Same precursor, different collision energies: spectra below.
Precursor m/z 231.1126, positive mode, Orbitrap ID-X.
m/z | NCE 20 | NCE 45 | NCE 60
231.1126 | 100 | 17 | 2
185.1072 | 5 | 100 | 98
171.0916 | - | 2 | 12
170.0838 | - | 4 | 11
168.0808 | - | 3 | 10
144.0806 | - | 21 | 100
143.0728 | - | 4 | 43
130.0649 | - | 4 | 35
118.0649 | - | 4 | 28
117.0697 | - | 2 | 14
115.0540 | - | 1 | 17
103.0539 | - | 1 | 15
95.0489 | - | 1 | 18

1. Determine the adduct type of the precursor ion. [M+H]+
2. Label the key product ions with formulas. 185.1072 C12H13N2+; 171.0916 C11H11N2+; 170.0838 C11H10N2+; 168.0808 C12H10N+
3. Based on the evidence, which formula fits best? C13H14N2O2
4. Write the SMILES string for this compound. Cc1nn(-c2ccccc2)c(C)c1CC(=O)O
